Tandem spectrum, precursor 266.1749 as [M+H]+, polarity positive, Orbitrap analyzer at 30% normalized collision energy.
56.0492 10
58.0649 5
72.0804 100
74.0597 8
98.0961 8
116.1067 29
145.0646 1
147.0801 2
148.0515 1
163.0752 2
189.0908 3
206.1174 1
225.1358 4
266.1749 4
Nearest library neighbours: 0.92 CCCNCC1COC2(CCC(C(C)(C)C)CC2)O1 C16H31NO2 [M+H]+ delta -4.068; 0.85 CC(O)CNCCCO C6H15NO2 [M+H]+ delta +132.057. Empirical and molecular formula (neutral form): C15H23NO3. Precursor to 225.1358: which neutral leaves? C3H5. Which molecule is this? oxprenolol. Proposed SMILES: C=CCOc1ccccc1OCC(O)CNC(C)C.
